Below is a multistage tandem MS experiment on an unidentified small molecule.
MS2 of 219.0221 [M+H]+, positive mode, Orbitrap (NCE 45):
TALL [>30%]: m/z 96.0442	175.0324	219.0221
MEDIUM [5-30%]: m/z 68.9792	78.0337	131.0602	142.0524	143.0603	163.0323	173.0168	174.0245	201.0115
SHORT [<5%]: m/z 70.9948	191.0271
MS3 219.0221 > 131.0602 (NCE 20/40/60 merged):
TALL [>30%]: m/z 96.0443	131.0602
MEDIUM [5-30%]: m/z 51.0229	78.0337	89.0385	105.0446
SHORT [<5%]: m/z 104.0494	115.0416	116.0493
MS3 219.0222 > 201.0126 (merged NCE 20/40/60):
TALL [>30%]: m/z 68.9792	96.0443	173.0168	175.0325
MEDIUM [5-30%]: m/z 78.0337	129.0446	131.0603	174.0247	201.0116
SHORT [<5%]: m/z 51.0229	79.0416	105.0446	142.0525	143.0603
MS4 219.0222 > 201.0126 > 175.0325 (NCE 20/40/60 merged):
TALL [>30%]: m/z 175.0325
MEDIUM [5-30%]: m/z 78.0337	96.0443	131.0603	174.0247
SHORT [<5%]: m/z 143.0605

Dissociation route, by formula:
C10H7N2O2S+ -(H2O)-> C10H5N2OS+
Neutral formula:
C10H6N2O2S
Resolved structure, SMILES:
O=C(O)c1cc2c(nc3ccccn32)s1
